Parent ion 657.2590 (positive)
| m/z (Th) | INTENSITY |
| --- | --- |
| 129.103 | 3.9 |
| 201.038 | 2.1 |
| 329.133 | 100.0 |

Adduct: [2M+H]+
Formula: C15H21FN2O3S
Fragments: 129.103 C6H13N2O+
Smiles: CC(NC(=O)NCC1CCC1)c1ccc(S(C)(=O)=O)c(F)c1
Instrument: Bruker timsTOF Pro 2
Collision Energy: 40 eV
Ccs: 237.2
